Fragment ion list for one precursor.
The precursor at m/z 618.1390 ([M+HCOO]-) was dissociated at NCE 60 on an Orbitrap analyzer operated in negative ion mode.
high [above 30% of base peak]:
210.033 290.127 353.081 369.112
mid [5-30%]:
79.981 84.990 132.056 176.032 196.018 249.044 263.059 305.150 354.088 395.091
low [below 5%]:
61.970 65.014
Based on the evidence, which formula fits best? C25H22F3N7O4S. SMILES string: CN(c1ccc(NC(=O)Nc2ccc(OC(F)(F)F)cc2)cc1)c1ccnc(Nc2cccc(S(N)(=O)=O)c2)n1.
